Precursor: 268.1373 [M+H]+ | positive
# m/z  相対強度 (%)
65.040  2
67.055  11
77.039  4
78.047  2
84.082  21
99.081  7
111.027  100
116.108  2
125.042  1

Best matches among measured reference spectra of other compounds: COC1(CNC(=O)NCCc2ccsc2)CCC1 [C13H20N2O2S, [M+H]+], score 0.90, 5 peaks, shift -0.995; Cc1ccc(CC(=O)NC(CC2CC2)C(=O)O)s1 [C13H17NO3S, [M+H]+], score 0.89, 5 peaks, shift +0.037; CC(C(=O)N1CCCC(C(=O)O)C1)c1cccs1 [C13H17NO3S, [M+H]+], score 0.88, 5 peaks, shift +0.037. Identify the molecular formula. C14H21NO2S. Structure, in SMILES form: COCC1(NC(=O)CCc2ccc(C)s2)CCC1. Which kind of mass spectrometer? Bruker timsTOF Pro 2. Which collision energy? 40 eV. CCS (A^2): 157.0.
